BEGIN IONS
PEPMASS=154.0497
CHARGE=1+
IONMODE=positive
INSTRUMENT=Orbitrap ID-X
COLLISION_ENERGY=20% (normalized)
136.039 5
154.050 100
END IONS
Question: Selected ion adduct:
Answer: [M+H]+
Question: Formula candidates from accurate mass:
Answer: C5H9F2NS (+0.3 ppm), C7H7NO3 (-1.1 ppm)
Question: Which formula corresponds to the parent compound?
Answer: C7H7NO3
Question: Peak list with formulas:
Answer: 136.039 C7H6NO2+
Question: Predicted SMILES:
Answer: Cc1c[nH]cc(C(=O)O)c1=O
